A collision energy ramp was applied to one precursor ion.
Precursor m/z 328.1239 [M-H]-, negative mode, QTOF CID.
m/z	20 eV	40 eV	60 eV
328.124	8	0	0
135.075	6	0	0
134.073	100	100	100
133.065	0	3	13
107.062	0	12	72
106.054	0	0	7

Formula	C16H19N5OS
Smiles	O=C(Nc1cnc(C2CC2)nc1)NC1(c2nccs2)CCCC1
